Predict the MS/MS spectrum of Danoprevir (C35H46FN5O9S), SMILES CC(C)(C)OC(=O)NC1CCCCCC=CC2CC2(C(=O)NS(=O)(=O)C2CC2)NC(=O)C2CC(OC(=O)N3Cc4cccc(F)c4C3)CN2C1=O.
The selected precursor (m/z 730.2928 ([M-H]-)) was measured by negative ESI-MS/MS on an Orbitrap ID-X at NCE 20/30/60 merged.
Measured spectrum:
# STRONG [over 30%]
120.012
# MEDIUM [5 to 30%]
61.970	79.981	134.041	180.046	730.291
# WEAK [up to 5%]
63.962	78.973	310.155	630.240
